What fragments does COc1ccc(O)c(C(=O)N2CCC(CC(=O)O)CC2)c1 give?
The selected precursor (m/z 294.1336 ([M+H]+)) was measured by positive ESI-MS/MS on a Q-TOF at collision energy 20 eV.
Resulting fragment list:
strong (>30%): 144.1024 151.0393 294.1343
medium (5-30%): 126.0916
Collision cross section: 169.1
